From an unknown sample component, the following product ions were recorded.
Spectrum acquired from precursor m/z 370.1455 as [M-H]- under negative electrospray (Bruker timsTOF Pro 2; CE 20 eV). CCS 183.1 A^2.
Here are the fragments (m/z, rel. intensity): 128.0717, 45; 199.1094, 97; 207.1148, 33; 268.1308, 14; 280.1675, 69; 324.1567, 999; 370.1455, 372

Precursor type [M-H]-; M(neutral) = 370.1455 + 1.0073 = 371.1528 Da.
Of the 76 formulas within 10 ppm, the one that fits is C16H25N3O5S (+3.5 ppm, RDBE 6).
Interpretation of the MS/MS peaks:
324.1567 C15H22N3O5-, loss of CH2S
280.1675 C14H22N3O3-, loss of C2H2O2S
207.1148 C11H15N2O2-, loss of C5H9NO3S
199.1094 C9H15N2O3-, loss of C7H9NO2S
128.0717 C6H10NO2-, loss of C10H14N2O3S
Confirmed: CCC(=O)N1CSCC1C(=O)N(C)CC(=O)N1CCCC(C(=O)O)C1 (C16H25N3O5S).
